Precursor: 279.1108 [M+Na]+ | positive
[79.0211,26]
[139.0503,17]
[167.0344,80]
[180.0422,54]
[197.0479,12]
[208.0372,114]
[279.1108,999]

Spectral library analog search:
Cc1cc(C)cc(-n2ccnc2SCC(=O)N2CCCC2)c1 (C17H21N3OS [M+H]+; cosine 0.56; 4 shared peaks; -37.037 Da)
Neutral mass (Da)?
256.1212
Which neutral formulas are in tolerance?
C8H16N8S (-1.1 ppm), C15H16N2O2 (+1.6 ppm), C13H21O3P (-4.9 ppm); 11 CHNOPSFCl formulas within 5 ppm
Anyone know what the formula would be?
C15H16N2O2
Precursor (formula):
C15H16N2NaO2+
Top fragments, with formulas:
208.0372 C11H7NNaO2+, 180.0422 C10H7NNaO+, 167.0344 C9H6NNaO+
Assigned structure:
CC1CN(C(=O)COc2cccc3cccnc23)C1
Which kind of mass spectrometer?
Orbitrap ID-X
Which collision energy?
NCE 20%
